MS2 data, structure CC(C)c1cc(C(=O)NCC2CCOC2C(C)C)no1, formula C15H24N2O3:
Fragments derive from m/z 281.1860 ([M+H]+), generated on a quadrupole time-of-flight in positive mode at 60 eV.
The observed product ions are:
156.0652 25
138.0556 999 C7H8NO2+
109.1021 21 C8H13+
91.0549 25 C7H7+
82.0656 28 C5H8N+
81.0704 92 C6H9+
79.0546 142 C6H7+
77.0393 26 C6H5+
Collision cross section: 169.1
